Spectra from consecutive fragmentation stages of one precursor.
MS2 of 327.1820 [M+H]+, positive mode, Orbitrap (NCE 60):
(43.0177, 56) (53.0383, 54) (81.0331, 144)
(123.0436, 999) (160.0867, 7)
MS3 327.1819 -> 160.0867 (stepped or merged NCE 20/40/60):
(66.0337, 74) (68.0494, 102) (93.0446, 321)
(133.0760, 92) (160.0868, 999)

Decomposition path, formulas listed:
C18H23N4O2+ -(C9H13NO2)-> C9H10N3+
- Which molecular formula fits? C18H22N4O2
- Any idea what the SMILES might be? Cc1ccnc(N2CC3CN(C(=O)c4cc(C)oc4C)CC3C2)n1
